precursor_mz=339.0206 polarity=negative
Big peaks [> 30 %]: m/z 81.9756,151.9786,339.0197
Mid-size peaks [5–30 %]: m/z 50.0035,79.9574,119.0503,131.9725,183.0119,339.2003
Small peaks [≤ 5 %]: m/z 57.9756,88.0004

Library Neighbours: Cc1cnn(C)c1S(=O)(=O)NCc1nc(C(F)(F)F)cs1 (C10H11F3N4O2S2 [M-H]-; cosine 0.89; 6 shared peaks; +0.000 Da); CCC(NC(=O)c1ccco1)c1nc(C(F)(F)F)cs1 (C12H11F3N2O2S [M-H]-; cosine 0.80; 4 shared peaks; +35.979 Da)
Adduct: [M-H]-
Formula: C14H13ClN2O4S
Fragments: 119.0503 C8H7O-; 79.9574 O3S-
Smiles: O=C(O)CC(NS(=O)(=O)c1cccnc1)c1cccc(Cl)c1
Instrument: Orbitrap ID-X, MSn scans merged into one pseudo-MS2
Collision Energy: merged NCE 20/40/45/60
